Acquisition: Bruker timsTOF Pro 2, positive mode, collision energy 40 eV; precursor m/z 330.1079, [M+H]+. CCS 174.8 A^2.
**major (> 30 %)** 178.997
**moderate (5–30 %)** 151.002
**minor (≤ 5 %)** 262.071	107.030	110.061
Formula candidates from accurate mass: C17H16FN3OS (+2.5 ppm), C15H21FNO2PS (-2.6 ppm), C22H13F2N (-3.0 ppm), C9H12F5N7O (-5.2 ppm), C10H17F2N3O7 (-8.6 ppm); 61 CHNOPSFCl formulas within 10 ppm. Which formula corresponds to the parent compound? C17H16FN3OS. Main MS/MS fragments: 262.071 C14H13FNOS+, 178.997 C9H4FOS+, 151.002 C8H4FS+. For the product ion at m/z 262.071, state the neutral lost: C3H4N2. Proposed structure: s1c(C(=O)N2CCCC(n3cccn3)C2)cc2c(F)cccc12.
